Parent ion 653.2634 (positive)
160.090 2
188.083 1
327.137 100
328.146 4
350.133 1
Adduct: [2M+H]+
Formula: C16H15FN6O
Smiles: Cc1nnnn1-c1cccc(NCC(=O)Nc2ccccc2F)c1
Instrument: Bruker timsTOF Pro 2
Collision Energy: 20 eV
Ccs: 239.4
